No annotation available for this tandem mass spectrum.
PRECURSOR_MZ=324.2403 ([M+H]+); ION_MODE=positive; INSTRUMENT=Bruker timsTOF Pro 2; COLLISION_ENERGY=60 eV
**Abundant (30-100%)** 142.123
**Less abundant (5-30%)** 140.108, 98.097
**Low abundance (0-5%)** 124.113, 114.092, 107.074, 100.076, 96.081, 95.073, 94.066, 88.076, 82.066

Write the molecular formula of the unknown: C16H29N5O2
Elucidated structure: Cc1cc(NC(=O)CN(C)CC2CCN(CCO)CC2)n(C)n1
Name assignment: N-(1,3-dimethyl-1H-pyrazol-5-yl)-2-({[1-(2-hydroxyethyl)piperidin-4-yl]methyl}(methyl)amino)acetamide
